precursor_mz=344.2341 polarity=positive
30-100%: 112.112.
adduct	[M+H]+
neutral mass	343.2260
candidate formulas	C18H34NO3P (-2.4 ppm), C20H29N3O2 (+2.5 ppm), C10H30FN9OS (-2.9 ppm), C17H30F5N (-8.8 ppm), C25H29N (-9.3 ppm); 20 CHNOPSFCl formulas within 10 ppm
formula	C20H29N3O2
smiles	N1(C(=O)CN2CCCC(C)C2)CCC(C(=O)Nc2ccccc2)CC1
instrument	Bruker timsTOF Pro 2
collision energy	40 eV
ccs	180.2
